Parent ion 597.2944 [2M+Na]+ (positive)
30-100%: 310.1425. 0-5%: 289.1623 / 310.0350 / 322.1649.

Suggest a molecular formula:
C17H21NO3
Note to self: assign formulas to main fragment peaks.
310.1425 C17H21NNaO3+
Instrument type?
Bruker timsTOF Pro 2
Collision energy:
20 eV
Collision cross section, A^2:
234.6
